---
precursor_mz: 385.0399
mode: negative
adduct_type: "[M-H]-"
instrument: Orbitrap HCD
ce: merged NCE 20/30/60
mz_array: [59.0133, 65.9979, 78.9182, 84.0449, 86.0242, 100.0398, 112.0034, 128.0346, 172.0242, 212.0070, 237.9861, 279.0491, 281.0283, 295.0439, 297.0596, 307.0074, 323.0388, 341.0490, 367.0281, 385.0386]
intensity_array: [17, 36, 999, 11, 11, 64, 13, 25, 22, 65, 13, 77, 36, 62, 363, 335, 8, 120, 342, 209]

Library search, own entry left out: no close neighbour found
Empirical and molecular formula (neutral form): C15H19BrN2O5
Assign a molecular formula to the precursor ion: C15H18BrN2O5-
Which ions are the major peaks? 367.0281 C15H16BrN2O4-, 341.0490 C14H18BrN2O3-, 307.0074 C13H12BrN2O2-, 297.0596 C13H18BrN2O-, 78.9182 Br-
Which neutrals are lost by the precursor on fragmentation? H2O (water) to 367.0281, CO2 (carbon dioxide) to 341.0490
What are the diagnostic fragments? 78.9182 = bromide
What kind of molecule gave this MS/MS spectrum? Organic acids and derivatives > Carboxylic acids and derivatives > Amino acids, peptides, and analogues
Best-matching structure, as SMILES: Cc1cc(C)c(NC(=O)CN(CC(=O)O)CC(=O)O)c(C)c1Br
Compound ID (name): Mebrofenin
